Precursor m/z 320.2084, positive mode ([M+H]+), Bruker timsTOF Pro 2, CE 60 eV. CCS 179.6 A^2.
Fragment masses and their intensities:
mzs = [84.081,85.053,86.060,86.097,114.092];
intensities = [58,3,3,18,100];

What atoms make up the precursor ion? C16H26N5O2+. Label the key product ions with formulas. 114.092 C6H12NO+, 86.097 C5H12N+, 84.081 C5H10N+. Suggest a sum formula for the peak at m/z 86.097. C5H12N+. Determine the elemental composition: C16H25N5O2. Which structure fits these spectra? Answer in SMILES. CCN1CCOCC1C(=O)N1CCN(c2nccnc2C)CC1.
